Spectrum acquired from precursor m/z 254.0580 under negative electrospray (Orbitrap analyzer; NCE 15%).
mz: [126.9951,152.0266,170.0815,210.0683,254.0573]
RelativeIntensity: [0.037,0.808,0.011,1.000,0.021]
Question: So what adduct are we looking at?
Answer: [M-H]-
Question: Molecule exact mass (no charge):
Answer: 255.0662
Question: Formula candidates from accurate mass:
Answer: C7H15Cl2N5O (-0.3 ppm), C10H16ClF2NS (-2.9 ppm), C13H9N3O3 (+3.5 ppm), C12H14ClNO3 (-3.7 ppm); 9 CHNOPSFCl formulas within 5 ppm
Question: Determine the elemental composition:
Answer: C12H14ClNO3
Question: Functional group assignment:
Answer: carboxylic acid; tertiary amine; benzene ring; morpholine; aryl chloride
Question: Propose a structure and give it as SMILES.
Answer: O=C(O)C(c1ccc(Cl)cc1)N1CCOCC1
